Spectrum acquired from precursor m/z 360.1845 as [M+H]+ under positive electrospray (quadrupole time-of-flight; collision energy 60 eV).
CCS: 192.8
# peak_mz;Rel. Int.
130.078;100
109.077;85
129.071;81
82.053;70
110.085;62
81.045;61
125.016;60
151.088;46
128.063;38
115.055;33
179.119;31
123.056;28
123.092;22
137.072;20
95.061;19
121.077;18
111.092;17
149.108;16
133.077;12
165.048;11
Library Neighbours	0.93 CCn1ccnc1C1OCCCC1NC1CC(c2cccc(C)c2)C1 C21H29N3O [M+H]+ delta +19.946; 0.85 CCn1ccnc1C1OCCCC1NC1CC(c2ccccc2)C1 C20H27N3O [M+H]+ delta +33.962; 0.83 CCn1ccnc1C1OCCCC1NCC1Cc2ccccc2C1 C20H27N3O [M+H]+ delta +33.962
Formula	C20H26ClN3O
Groups	secondary amine, benzene ring, imidazole, aryl chloride
Name	(2S,3S)-N-[3-(4-chlorophenyl)cyclobutyl]-2-(1-ethyl-1H-imidazol-2-yl)oxan-3-amine
Smiles	CCn1ccnc1C1OCCCC1NC1CC(c2ccc(Cl)cc2)C1
